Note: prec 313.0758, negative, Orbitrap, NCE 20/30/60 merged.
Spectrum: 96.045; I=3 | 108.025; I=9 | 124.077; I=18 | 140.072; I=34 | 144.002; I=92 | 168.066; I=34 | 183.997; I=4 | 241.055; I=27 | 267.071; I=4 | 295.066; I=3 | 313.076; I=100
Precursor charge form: [M-H]-. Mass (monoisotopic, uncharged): 314.0833. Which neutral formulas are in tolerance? C13H16FN2O4P (-0.3 ppm), C14H16ClFN2O3 (-0.9 ppm), C15H20ClO3P (-2.5 ppm); 30 CHNOPSFCl formulas within 5 ppm. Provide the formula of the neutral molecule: C14H16ClFN2O3. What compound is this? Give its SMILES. CC1(C(=O)O)CCCN1CC(=O)Nc1ccc(F)cc1Cl.
